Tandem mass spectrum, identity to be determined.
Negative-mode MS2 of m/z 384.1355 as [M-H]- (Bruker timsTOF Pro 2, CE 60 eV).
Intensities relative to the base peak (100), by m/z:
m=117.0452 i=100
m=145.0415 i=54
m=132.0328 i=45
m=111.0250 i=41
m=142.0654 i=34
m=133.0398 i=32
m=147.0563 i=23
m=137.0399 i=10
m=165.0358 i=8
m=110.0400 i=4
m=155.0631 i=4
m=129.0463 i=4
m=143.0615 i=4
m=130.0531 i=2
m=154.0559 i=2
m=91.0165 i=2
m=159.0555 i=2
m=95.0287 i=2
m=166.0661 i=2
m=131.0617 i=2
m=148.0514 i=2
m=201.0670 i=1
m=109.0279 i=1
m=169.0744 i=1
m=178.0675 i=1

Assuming [M-H]-, what neutral mass results? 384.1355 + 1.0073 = 385.1428 Da.
Accurate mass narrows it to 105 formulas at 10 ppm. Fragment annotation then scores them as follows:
C14H21FN7O3P +0.1 ppm, 100%
C23H19N3O3 +0.4 ppm, 99%
C13H17F2N9O3 +1.4 ppm, 100%
C16H19N9OS -1.4 ppm, 100%
C20H20FN3O4 -2.6 ppm, 100%
Equal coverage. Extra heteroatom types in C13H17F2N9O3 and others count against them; C23H19N3O3 stands (+0.4 ppm, RDBE 16).
Subformula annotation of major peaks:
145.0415 C8H5N2O-, loss of C15H13NO2
142.0654 C10H8N-, loss of C13H10N2O3
133.0398 C7H5N2O-, loss of C16H13NO2
132.0328 C7H4N2O-, loss of C16H14NO2
117.0452 C7H5N2-, loss of C16H13NO3
Cleavage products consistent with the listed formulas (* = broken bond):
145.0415 *N1CC(=O)Nc2ccccc21
142.0654 *N(*)c1cccc2ccccc12
What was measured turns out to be O=C1CN(C(=O)C2CC(=O)N(c3cccc4ccccc34)C2)c2ccccc2N1, i.e. C23H19N3O3.
